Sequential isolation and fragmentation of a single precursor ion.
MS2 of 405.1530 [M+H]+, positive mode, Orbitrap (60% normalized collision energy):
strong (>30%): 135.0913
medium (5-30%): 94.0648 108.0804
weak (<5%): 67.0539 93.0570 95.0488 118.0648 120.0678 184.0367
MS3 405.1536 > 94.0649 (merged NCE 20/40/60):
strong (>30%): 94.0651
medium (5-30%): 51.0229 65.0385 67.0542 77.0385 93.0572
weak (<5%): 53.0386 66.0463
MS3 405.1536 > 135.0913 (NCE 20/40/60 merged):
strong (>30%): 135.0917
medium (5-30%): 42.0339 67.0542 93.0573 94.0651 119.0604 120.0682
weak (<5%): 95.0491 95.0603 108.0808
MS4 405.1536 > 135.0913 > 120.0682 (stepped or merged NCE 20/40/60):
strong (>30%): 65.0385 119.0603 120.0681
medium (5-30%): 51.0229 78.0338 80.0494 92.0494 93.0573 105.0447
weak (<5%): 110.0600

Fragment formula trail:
C20H20F3N4O2+ -(C14H12F3N3O2)-> C6H8N+
C20H20F3N4O2+ -(C12H9F3N2O2)-> C8H11N2+ -(CH3)-> C7H8N2+
Q: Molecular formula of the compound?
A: C20H19F3N4O2
Q: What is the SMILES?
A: Cc1oc(-c2cccc(C(F)(F)F)c2)nc1C(=O)NC1CCCc2nn(C)cc21
